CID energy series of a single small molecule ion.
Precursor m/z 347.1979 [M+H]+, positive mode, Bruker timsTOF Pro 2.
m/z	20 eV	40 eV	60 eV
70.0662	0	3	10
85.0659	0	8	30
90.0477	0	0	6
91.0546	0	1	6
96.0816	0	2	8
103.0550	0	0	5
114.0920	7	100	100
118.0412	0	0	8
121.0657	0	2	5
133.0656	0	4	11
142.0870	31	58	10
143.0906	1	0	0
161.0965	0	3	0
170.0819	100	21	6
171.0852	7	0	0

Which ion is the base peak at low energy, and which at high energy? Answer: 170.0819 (C8H12NO3+) and 114.0920 (C6H12NO+), respectively.
Interpreted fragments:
170.0819 C8H12NO3+; 142.0870 C7H12NO2+; 133.0656 C9H9O+; 114.0920 C6H12NO+; 85.0659 C5H9O+
Predicted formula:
C19H26N2O4
Annotated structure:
COc1cccc(C2(CNC(=O)CN3CCCCC(O)C3=O)CC2)c1
Compound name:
2-(3-hydroxy-2-oxoazepan-1-yl)-N-{[1-(3-methoxyphenyl)cyclopropyl]methyl}acetamide
